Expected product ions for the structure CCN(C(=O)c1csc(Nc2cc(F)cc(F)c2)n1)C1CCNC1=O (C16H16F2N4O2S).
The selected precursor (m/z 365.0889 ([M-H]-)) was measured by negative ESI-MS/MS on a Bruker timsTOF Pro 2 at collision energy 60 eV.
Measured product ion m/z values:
m/z (Th) = 88.0190,108.0250,113.0142,128.0313,133.0205,153.0268,169.9887,177.0267
I(rel) = 0.03,0.03,0.23,0.19,0.05,1.00,0.06,0.06
